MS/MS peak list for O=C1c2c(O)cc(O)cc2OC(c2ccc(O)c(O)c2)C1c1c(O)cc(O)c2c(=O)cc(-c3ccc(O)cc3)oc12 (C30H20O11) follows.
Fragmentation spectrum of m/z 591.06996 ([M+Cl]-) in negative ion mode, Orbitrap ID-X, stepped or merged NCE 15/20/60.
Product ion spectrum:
57.03445/19; 125.02448/58 <C6H5O3->; 133.02960/42 <C8H5O2->; 267.02908/18 <C15H7O5->; 295.02350/37; 401.06534/35; 429.05981/100; 555.09196/37 <C30H19O11->
